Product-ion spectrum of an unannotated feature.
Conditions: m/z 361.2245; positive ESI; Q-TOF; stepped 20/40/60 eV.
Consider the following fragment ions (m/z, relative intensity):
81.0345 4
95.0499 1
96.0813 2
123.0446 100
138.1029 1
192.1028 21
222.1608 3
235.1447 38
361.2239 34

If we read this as [M+H]+, the neutral should be 361.2245 - 1.0073 = 360.2172 Da.
The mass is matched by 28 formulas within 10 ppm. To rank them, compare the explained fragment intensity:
C12H28N10OS +1.1 ppm, 100%
C19H28N4O3 +3.0 ppm, 100%
C14H29ClN8O +5.4 ppm, 100%
Fragment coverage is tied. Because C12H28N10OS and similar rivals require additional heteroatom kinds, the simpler C19H28N4O3 is chosen (+3.0 ppm; RDBE 8).
Consistent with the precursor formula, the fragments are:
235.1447 C13H19N2O2+, loss of C6H10N2O
222.1608 C12H20N3O+, loss of C7H9NO2
192.1028 C11H14NO2+, loss of C8H15N3O
123.0446 C7H7O2+, loss of C12H22N4O
81.0345 C5H5O+, loss of C14H24N4O2
Identified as CCCCc1nc(CN2CCC(NC(=O)c3cc(C)oc3C)CC2)no1 (molecular formula C19H28N4O3).
